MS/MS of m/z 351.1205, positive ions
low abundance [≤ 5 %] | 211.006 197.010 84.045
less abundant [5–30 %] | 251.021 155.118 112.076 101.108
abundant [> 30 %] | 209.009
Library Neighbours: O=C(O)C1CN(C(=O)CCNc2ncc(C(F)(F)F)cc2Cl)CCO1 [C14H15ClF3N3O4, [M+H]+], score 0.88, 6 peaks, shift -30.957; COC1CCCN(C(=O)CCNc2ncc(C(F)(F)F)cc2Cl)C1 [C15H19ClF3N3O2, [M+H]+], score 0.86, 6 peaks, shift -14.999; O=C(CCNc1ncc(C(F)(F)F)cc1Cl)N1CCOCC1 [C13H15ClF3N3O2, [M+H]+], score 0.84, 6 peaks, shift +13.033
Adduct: [M+H]+
Formula: C14H18ClF3N4O
Fragments: 251.021 C9H7ClF3N2O+; 209.009 C7H5ClF3N2+; 197.010 C6H5ClF3N2+; 155.118 C8H15N2O+; 112.076 C6H10NO+; 101.108 C5H13N2+
Groups: amide, secondary amine, pyridine, trifluoromethyl, aryl chloride
Smiles: O=C(CCNc1ncc(C(F)(F)F)cc1Cl)N1CCCNCC1
Instrument: Bruker timsTOF Pro 2
Collision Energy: 40 eV
Ccs: 177.2
